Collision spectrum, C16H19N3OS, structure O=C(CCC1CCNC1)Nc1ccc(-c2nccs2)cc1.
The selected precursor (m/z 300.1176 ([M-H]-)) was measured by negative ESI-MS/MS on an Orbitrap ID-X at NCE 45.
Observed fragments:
# over 30%
175.0328 [C9H7N2S-]
# 5 to 30%
117.0453	242.1292	300.1170 [C16H18N3OS-]
